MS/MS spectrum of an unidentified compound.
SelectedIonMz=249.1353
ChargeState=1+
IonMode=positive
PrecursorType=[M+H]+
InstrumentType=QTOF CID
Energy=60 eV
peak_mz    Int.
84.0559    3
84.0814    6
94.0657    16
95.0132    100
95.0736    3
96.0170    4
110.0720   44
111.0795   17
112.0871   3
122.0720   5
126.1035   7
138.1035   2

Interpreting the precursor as [M+H]+ gives M = 249.1353 - 1.0073, i.e. 248.1280 Da.
Taking C12H16N4O2 from the 8 candidates at 10 ppm (+2.8 ppm error, RDBE 7).
How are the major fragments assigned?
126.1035 C6H12N3+, loss of C6H5NO2
122.0720 C6H8N3+, loss of C6H9NO2
112.0871 C5H10N3+, loss of C7H7NO2
110.0720 C5H8N3+, loss of C7H9NO2
95.0132 C5H3O2+, loss of C7H14N4
Matched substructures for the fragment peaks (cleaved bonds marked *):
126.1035 *c1nnc(C(C)C)n1C
122.0720 *c1nnc(C(C)C)n1C
95.0132 *C(=O)c1ccco1
What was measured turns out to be CC(C)c1nnc(CNC(=O)c2ccco2)n1C, i.e. C12H16N4O2.
